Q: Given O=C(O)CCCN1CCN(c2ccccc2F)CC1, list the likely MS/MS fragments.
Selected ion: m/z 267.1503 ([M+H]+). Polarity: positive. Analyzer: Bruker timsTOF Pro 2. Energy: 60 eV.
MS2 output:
* {"mz": 75.024, "int": 7}
* {"mz": 77.039, "int": 33}
* {"mz": 83.030, "int": 12}
* {"mz": 87.045, "int": 10}
* {"mz": 91.055, "int": 64}
* {"mz": 95.030, "int": 18}
* {"mz": 96.037, "int": 13}
* {"mz": 101.039, "int": 7}
* {"mz": 109.045, "int": 20}
* {"mz": 110.041, "int": 12}
* {"mz": 111.048, "int": 9}
* {"mz": 117.058, "int": 39}
* {"mz": 122.041, "int": 32}
* {"mz": 124.056, "int": 15}
* {"mz": 136.056, "int": 14}
* {"mz": 137.064, "int": 7}
* {"mz": 138.072, "int": 100}
CCS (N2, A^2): 160.2
